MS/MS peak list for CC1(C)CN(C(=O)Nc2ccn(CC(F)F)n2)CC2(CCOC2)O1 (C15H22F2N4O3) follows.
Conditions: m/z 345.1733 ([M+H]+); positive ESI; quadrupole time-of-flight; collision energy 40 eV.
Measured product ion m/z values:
{"m_z": [72.083,79.054,83.050,84.082,94.064,98.060,102.092,108.081,148.068,154.044,154.123,160.068,172.130,174.048,200.098,225.100], "rel_int": [4,5,24,77,4,15,8,5,14,9,42,4,5,100,4,4], "ann": ["C4H10N+","C6H7+","C5H7O+","C5H10N+","C6H8N+","C5H8NO+","C5H12NO+","C7H10N+","C5H8F2N3+","","C9H16NO+","","","C6H6F2N3O+","","C9H13N4O3+"]}
